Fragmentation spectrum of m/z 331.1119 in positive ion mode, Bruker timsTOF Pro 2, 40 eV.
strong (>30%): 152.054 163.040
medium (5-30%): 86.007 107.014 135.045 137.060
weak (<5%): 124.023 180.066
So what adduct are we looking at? [M+H]+. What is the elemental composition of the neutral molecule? C17H18N2O3S. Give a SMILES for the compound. O=C(NC1(c2nccs2)CCCC1)c1ccc2c(c1)OCCO2.
